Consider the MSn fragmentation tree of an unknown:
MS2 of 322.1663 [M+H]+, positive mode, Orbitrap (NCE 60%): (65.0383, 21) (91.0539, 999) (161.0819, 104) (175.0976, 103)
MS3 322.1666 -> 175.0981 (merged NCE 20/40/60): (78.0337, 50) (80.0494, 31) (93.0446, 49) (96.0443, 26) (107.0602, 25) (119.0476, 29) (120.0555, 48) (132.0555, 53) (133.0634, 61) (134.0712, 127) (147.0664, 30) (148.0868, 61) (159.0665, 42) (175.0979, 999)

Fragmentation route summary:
C18H20N5O+ -(C9H9NO)-> C9H11N4+
Which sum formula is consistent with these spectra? C18H19N5O
Deduced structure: Cn1c(N2CCN(Cc3ccccc3)C(=O)C2)nc2cccnc21
